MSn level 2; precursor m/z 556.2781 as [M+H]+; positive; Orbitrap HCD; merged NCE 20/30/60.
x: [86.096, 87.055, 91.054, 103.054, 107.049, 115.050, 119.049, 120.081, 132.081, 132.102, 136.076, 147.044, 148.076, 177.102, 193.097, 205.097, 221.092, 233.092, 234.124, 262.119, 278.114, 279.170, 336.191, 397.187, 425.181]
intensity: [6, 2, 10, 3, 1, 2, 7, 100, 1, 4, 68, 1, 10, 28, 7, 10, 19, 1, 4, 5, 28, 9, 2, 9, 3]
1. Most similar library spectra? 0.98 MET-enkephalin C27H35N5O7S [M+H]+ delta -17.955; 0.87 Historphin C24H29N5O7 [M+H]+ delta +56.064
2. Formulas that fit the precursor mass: C24H46Cl2F3NO5 (+0.6 ppm), C24H42ClN9S2 (+2.7 ppm), C28H37N5O7 (+2.7 ppm), C29H36ClF2N7 (+3.5 ppm), C25H38F5N3O5 (-4.2 ppm); 153 CHNOPSFCl formulas within 5 ppm
3. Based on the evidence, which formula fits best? C28H37N5O7
4. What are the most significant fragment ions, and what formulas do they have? 278.114 C13H16N3O4+; 221.092 C11H13N2O3+; 177.102 C10H13N2O+; 136.076 C8H10NO+; 120.081 C8H10N+
5. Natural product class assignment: Amino acids and Peptides / Small peptides
6. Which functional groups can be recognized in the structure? carboxylic acid, amide, phenol, primary amine, benzene ring
7. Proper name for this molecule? Leu-enkephalin
8. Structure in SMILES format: CC(C)CC(NC(=O)C(Cc1ccccc1)NC(=O)CNC(=O)CNC(=O)C(N)Cc1ccc(O)cc1)C(=O)O
